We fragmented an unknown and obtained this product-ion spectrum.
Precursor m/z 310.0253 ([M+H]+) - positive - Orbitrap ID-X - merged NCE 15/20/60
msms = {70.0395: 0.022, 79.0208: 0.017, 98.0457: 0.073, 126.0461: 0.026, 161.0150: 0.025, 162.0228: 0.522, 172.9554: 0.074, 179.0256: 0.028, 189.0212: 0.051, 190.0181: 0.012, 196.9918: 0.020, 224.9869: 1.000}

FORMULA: C12H9Cl2N5O
SMILES: Clc1ccc(Cl)c(-c2ccc(CNc3nn[nH]n3)o2)c1
